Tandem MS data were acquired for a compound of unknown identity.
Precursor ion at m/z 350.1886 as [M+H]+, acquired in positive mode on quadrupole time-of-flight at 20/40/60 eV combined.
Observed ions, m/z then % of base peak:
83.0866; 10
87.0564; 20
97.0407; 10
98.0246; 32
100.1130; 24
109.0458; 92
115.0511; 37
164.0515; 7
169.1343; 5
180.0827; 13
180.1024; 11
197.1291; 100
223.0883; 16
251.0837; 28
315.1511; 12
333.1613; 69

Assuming [M+H]+, subtracting the adduct gives 350.1886 - 1.0073 = 349.1813 Da for the neutral.
10 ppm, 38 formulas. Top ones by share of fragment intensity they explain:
C15H25F2N3O4 0.0 ppm, 84%
C9H26F2N7O3P +3.0 ppm, 85%
C18H24FN3O3 +3.3 ppm, 98%
C12H25FN7O2P +6.3 ppm, 95%
C11H21F2N9O2 +7.7 ppm, 93%
C18H24FN3O3 was retained as the molecular formula: +3.3 ppm, RDBE 8, best fragment agreement.
Working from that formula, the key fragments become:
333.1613 C18H22FN2O3+, loss of ammonia (H3N)
251.0837 C12H12FN2O3+, loss of C6H13N
115.0511 C4H7N2O2+, loss of C14H18FNO
109.0458 C7H6F+, loss of C11H19N3O3; fluorobenzyl
100.1130 C6H14N+, loss of C12H11FN2O3
Rough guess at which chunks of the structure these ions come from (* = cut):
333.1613 *C(=O)CC(NC(=O)Cc1cccc(F)c1)C(=O)NC1CCCCC1
251.0837 *C(=O)C(CC(N)=O)NC(=O)Cc1cccc(F)c1
109.0458 *Cc1cccc(F)c1
100.1130 *NC1CCCCC1
The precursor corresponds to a C18H24FN3O3 species with structure NC(=O)CC(NC(=O)Cc1cccc(F)c1)C(=O)NC1CCCCC1.
WARNING: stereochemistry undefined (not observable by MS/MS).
